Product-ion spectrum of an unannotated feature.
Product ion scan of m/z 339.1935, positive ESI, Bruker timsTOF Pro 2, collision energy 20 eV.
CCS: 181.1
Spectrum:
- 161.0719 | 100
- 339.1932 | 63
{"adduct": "[M+H]+", "formula": "C18H22N6O", "smiles": "O=C(c1ccc(NC2CC2)nc1)N1CCCN(c2cccnn2)CC1", "name": "N-cyclopropyl-5-[4-(pyridazin-3-yl)-1,4-diazepane-1-carbonyl]pyridin-2-amine"}
